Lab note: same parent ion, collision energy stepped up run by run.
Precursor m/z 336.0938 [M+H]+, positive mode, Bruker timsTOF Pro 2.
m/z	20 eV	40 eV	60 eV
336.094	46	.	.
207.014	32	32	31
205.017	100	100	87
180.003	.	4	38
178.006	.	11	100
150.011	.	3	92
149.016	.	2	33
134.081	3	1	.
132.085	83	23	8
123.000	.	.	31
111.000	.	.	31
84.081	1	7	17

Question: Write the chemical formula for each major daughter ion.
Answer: 205.017 C10H6ClN2O+; 132.085 C6H14NS+; 111.000 C6H4Cl+; 84.081 C5H10N+
Question: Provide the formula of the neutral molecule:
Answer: C16H18ClN3OS
Question: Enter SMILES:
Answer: CSCC1CCN(C(=O)c2c[nH]nc2-c2ccccc2Cl)C1
